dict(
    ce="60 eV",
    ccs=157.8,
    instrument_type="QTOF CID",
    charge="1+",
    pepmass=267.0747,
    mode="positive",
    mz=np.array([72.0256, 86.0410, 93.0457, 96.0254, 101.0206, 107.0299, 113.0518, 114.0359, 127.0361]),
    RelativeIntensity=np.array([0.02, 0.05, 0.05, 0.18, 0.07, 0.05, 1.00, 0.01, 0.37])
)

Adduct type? [M+H]+. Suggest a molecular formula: C13H9F3N2O. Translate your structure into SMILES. c1nccc(NC(=O)Cc2cc(F)ccc2F)c1F.
